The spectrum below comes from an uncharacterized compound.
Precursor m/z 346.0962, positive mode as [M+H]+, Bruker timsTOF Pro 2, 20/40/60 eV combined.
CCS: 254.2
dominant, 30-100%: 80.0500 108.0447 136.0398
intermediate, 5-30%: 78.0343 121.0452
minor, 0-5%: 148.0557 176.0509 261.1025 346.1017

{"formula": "C17H16ClN3O3", "smiles": "C(C(=O)NC1CCN(c2cccc(Cl)c2)C1=O)n1ccccc1=O"}
